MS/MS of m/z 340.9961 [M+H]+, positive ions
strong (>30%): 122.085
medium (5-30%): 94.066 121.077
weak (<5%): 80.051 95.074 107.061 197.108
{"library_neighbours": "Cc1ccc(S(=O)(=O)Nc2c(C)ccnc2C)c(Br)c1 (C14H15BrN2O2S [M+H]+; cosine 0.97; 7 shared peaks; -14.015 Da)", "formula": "C13H13BrN2O2S", "fragments": "122.085 C7H10N2+; 121.077 C7H9N2+; 94.066 C6H8N+", "rdbe": "8", "smiles": "Cc1ccc(NS(=O)(=O)c2ccccc2Br)c(C)n1", "instrument": "Bruker timsTOF Pro 2", "collision_energy": "40 eV", "ccs": "164.7"}
